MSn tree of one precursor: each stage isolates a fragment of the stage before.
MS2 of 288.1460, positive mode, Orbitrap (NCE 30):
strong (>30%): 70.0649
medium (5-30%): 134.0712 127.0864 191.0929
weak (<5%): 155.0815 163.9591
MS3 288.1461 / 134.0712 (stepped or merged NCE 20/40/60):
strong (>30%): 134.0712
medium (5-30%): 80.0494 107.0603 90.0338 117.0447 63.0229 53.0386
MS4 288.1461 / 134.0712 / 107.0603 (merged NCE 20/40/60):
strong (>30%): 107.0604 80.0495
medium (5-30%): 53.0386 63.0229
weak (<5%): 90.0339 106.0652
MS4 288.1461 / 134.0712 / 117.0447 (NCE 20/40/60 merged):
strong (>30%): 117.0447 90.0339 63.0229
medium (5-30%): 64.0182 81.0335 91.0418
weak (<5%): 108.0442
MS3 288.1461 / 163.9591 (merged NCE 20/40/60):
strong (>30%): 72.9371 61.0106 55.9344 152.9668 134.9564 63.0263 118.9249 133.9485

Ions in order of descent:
C14H18N5O2+, minus C7H10N2O2 gives C7H8N3+, minus CHN gives C6H7N2+
C14H18N5O2+, minus C7H10N2O2 gives C7H8N3+, minus H3N gives C7H5N2+
Adduct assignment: [M+H]+. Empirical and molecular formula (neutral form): C14H17N5O2. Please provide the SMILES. c1cc(NC(=O)CNC(=O)C2CCCN2)cc2[nH]ncc12.
